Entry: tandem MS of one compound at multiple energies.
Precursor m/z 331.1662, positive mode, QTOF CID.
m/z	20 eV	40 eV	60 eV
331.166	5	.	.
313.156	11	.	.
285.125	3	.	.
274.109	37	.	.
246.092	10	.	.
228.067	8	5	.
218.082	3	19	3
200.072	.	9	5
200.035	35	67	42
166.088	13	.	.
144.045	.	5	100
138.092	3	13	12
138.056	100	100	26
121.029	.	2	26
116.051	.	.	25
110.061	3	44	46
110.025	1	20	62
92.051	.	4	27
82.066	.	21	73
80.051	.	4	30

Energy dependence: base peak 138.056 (C7H8NO2+) at low CE -> 144.045 (C9H6NO+) at high CE.
{"adduct": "[M+H]+", "fragments": "313.156 C18H21N2O3+; 274.109 C15H16NO4+; 218.082 C12H12NO3+; 166.088 C9H12NO2+; 144.045 C9H6NO+; 138.092 C8H12NO+; 138.056 C7H8NO2+; 121.029 C7H5O2+", "formula": "C18H22N2O4", "smiles": "CCOC(=O)c1cccc(NC(=O)C2(C(=O)NC3CC3)CCC2)c1"}
